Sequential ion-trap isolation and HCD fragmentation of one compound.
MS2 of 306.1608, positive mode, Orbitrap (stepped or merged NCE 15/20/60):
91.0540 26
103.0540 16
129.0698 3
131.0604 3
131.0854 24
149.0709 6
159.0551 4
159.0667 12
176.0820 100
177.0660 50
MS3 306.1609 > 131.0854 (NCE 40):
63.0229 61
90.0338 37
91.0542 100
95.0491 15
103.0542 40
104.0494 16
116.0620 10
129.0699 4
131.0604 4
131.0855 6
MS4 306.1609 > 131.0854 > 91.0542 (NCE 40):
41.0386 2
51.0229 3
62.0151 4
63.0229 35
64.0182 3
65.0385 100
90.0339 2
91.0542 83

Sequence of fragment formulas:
C19H20N3O+ -(C9H9N3O)-> C10H11+ -(C3H4)-> C7H7+
1. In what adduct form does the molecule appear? [M+H]+
2. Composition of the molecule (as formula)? C19H19N3O
3. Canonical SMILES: c1ccccc1C1(NC(=O)c2cccc3[nH]c(C)nc23)CCC1
